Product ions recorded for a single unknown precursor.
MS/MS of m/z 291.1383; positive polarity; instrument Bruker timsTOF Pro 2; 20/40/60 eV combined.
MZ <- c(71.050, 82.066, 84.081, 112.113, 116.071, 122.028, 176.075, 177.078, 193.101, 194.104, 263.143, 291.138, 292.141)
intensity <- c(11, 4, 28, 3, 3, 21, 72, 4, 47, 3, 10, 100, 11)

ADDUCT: [M+H]+
FORMULA: C12H22N2O4S
SMILES: C1CCC(C(=O)NC2CCN(S(=O)(=O)CC)CC2)O1
NAME: N-[1-(ethanesulfonyl)piperidin-4-yl]oxolane-2-carboxamide
